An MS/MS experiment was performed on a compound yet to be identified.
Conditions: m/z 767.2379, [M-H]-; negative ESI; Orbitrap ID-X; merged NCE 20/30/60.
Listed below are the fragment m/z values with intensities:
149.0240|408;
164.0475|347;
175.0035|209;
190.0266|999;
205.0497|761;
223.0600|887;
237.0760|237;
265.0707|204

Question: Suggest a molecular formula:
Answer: C35H44O19
Question: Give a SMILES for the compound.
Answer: c1c(C=CC(=O)OCC2OC(OC3(CO)OC(CO)C(O)C3OC(=O)C=Cc3cc(OC)c(OC)c(OC)c3)C(O)C(O)C2O)cc(OC)c(O)c1OC
Question: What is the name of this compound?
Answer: Tenuifoliside C
Question: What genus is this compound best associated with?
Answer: Polygala
